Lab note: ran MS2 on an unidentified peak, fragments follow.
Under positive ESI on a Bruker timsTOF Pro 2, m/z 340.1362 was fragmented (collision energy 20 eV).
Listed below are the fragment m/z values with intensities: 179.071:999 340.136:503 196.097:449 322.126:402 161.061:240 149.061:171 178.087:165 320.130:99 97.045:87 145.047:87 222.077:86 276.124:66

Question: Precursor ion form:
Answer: [M+H]+
Question: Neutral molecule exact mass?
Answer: 339.1282
Question: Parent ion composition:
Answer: C17H20F2NO4+
Question: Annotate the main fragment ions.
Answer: 322.126 C17H18F2NO3+, 320.130 C17H19FNO4+, 276.124 C15H18NO4+, 222.077 C11H12NO4+, 145.047 C7H7F2O+
Question: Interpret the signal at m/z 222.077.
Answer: C11H12NO4+
Question: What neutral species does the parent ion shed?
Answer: H2O (water) to 322.126, FH (hydrogen fluoride) to 320.130
Question: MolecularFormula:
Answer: C17H19F2NO4
Question: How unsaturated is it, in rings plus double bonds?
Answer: 8
Question: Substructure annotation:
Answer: carboxylic acid; amide; methoxy; benzene ring
Question: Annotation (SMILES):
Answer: COc1cc(C(=O)O)ccc1CCNC(=O)C1CC2(C1)CC2(F)F
